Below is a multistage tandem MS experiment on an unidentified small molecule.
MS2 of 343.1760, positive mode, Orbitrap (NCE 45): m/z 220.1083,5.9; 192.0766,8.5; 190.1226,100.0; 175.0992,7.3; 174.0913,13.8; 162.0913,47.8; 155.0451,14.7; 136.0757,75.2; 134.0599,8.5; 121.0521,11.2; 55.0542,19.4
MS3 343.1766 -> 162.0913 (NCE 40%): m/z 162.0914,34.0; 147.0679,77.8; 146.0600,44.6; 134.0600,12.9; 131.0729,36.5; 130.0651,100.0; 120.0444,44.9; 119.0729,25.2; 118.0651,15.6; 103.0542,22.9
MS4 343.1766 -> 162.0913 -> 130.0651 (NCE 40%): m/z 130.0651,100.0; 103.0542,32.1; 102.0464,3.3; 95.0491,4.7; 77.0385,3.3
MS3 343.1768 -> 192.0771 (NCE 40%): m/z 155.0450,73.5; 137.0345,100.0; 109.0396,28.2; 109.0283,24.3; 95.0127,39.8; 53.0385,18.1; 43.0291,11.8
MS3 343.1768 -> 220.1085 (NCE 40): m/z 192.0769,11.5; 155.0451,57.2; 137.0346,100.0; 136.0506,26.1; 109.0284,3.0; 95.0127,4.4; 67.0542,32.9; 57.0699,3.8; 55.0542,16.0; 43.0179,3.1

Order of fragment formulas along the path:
C18H23N4O3+ -(C8H11N3O2)-> C10H12NO+ -(CH4O)-> C9H8N+
C18H23N4O3+ -(C9H13NO)-> C9H10N3O2+
C18H23N4O3+ -(C7H9NO)-> C11H14N3O2+
ADDUCT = [M+H]+
FORMULA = C18H22N4O3
SMILES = COc1ccccc1N1CCC(NC(=O)c2ccc(=O)n(C)n2)CC1
